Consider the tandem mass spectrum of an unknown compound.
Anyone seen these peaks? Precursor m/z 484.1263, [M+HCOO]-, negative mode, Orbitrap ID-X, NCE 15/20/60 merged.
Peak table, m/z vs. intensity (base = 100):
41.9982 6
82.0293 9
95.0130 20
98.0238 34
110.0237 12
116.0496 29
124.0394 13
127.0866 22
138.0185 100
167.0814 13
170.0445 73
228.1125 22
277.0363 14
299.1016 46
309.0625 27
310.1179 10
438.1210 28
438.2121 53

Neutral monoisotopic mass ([M+HCOO]-): 484.1263 - 44.9982 = 439.1281 Da
117 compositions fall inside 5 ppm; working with C23H22ClN3O4 (-4.1 ppm; RDBE 14).
Explained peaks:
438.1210 C23H21ClN3O4-, loss of formic acid from the adduct (CH2O2)
309.0625 C14H14ClN2O4-, loss of C10H9NO2
170.0445 C7H8NO4-, loss of C17H15ClN2O2
116.0496 C8H6N-, loss of C16H17ClN2O6
98.0238 C4H4NO2-, loss of C20H19ClN2O4
Substructures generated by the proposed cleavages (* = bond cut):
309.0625 *C(NC(=O)C1CC(=O)N(c2ccccc2Cl)C1)C(=O)OC
116.0496 *c1c[nH]c2ccccc12
Into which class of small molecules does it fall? Hybrid peptides
Compound: COC(=O)C(Cc1c[nH]c2ccccc12)NC(=O)C1CC(=O)N(c2ccccc2Cl)C1; Formula: C23H22ClN3O4
Isomeric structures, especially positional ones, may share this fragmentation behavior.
